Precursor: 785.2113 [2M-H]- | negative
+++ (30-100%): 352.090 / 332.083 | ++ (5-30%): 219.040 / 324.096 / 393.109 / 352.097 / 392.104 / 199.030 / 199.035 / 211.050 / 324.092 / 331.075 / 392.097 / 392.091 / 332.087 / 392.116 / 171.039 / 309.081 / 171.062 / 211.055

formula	C19H15F4N3O2
fragments	352.090 C19H12F2N3O2-
smiles	Cc1ccc(-n2[nH]c(C(=O)NC(c3ccc(F)cc3)C(F)(F)F)cc2=O)cc1
name	1-(4-methylphenyl)-5-oxo-N-[2,2,2-trifluoro-1-(4-fluorophenyl)ethyl]-2,5-dihydro-1H-pyrazole-3-carboxamide
instrument	Bruker timsTOF Pro 2
collision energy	60 eV
ccs	273.7
